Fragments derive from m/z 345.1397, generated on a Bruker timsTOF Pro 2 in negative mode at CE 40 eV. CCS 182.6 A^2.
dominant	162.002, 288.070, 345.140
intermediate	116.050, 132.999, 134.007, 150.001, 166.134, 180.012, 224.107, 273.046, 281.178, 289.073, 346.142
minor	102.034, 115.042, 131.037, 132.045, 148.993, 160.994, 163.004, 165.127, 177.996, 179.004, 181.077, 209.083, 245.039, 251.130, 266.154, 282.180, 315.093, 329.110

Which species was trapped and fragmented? [M-H]-. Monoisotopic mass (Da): 346.1463. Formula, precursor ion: C17H21N4O2S-. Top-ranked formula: C17H22N4O2S. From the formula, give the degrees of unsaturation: 9. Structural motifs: nitrile; sulfonamide; benzene ring; pyrazole. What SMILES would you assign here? Cc1ccc(C#N)cc1S(=O)(=O)Nc1cc(CC(C)(C)C)nn1C.
